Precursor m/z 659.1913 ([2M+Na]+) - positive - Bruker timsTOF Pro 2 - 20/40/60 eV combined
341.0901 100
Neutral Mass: 318.1004
Formula: C19H14N2O3
Fragments: 341.0901 C19H14N2NaO3+
